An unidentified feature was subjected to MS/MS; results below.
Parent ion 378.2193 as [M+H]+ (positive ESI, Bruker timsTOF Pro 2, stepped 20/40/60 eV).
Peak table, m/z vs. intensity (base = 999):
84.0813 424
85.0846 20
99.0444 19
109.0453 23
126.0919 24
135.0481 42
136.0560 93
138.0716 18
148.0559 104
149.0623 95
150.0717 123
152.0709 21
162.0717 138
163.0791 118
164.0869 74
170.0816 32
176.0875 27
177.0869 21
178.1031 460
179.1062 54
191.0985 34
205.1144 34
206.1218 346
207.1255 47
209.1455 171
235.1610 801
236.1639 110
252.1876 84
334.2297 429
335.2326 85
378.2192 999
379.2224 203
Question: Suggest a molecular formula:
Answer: C20H28FN3O3
Question: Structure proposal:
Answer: CCN1CCN(c2ccc(F)cc2C(C)NC(=O)C2(C(=O)O)CCC2)CC1
Question: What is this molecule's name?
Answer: 1-({1-[2-(4-ethylpiperazin-1-yl)-5-fluorophenyl]ethyl}carbamoyl)cyclobutane-1-carboxylic acid
